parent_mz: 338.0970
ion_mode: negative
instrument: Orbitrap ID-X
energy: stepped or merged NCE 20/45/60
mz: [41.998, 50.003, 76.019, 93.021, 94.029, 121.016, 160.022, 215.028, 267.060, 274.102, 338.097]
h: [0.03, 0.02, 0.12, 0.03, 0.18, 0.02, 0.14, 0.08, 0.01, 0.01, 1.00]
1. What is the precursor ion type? [M-H]-
2. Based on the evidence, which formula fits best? C18H17N3O2S
3. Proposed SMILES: CCOc1ccc(C(=O)NCc2cncc(-c3cccs3)c2)cn1
